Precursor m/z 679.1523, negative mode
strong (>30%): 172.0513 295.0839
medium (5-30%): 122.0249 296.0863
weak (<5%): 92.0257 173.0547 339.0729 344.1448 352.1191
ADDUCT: [2M-H]-
NEUTRAL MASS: 340.0808
FORMULA: C16H12N4O5
FRAGMENTS: 295.0839 C15H11N4O3-, 172.0513 C9H6N3O-, 122.0249 C6H4NO2-
GROUPS: carboxylic acid, amide, nitro, benzene ring, pyrazole
SMILES: Cc1ccc(NC(=O)c2cc(C(=O)O)cc([N+](=O)[O-])c2)c2[nH]ncc12
INSTRUMENT: Bruker timsTOF Pro 2
COLLISION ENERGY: 60 eV
CCS: 260.0
